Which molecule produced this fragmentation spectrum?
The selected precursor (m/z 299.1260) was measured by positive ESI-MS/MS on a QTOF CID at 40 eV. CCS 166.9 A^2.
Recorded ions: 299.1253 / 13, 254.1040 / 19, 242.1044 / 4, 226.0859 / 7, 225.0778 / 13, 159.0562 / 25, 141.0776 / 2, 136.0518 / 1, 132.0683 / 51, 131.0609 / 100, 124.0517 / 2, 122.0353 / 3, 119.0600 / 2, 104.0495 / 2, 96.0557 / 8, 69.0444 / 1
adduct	[M+H]+
formula	C14H14N6O2
smiles	NC(=O)Cn1cc(NC(=O)Cc2c[nH]c3cnccc23)cn1
